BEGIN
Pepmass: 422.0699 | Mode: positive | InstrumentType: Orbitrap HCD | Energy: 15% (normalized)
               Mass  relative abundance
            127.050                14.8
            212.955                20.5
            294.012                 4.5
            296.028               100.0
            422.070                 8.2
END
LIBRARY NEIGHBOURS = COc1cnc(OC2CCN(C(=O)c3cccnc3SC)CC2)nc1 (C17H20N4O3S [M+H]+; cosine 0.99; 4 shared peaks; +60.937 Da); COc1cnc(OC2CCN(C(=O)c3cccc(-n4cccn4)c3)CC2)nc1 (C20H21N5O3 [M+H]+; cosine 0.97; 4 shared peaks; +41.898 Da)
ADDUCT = [M+H]+
NEUTRAL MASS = 421.0637
FORMULA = C18H20BrN3O4
FRAGMENTS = 296.028 C13H15BrNO2+; 294.012 C13H13BrNO2+; 212.955 C8H6BrO2+; 127.050 C5H7N2O2+
SMILES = COc1cnc(OC2CCN(C(=O)c3cc(OC)ccc3Br)CC2)nc1
